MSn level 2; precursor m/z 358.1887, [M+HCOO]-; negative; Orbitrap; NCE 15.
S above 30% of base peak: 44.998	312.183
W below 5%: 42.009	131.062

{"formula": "C17H23N5O", "fragments": "312.183 C17H22N5O-", "smiles": "Cc1ccc(-n2nnnc2CNC(=O)CCC2CCCC2)cc1"}
